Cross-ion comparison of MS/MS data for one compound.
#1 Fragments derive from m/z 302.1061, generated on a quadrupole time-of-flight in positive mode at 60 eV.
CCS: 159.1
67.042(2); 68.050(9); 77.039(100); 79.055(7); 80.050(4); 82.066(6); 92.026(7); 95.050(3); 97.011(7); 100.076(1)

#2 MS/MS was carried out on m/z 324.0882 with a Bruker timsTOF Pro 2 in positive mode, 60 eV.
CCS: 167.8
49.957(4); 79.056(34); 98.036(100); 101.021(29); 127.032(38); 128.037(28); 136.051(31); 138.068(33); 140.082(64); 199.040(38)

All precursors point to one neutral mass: 301.0988 from 302.1061 as [M+H]+, 301.0990 from 324.0882 as [M+Na]+.
Molecular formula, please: C13H19NO5S
Give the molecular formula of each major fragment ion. from the [M+Na]+ precursor, 98.036 C5H6O2+, 79.056 C6H7+
Compound: [(2S,4R)-4-methoxy-1-(2-methoxybenzenesulfonyl)pyrrolidin-2-yl]methanol
SMILES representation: O(C)c1ccccc1S(=O)(=O)N1CC(OC)CC1CO
